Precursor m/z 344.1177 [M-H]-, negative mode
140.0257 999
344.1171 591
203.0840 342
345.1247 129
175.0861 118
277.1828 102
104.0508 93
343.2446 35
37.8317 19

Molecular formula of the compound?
C18H20ClN3O2
Precursor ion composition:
C18H19ClN3O2-
MS2 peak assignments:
175.0861 C10H11N2O-, 104.0508 C7H6N-
SMILES:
CC(C)c1ccc(C(=O)NCC(=O)Nc2ccc(C)cc2Cl)nc1
Title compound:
N-(2-chloro-4-methylphenyl)-2-{[5-(propan-2-yl)pyridin-2-yl]formamido}acetamide
Which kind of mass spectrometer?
Bruker timsTOF Pro 2
CE:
stepped 20/40/60 eV
Collision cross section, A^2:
204.2
